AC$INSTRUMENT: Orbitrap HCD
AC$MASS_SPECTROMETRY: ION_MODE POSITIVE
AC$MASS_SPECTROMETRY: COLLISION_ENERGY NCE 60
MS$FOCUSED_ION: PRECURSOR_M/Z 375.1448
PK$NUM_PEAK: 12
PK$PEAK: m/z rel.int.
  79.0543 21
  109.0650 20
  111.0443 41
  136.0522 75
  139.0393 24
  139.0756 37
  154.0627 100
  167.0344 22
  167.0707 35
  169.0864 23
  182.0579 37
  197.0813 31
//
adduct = [M+H]+
formula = C20H22O7
smiles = COc1cc2c(cc1OC)C1Oc3c(cc(OC)c(OC)c3OC)C1CO2
name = 2,3,8,9,10-pentamethoxy-6a,11a-dihydro-6H-[1]benzofuro[3,2-c]chromene
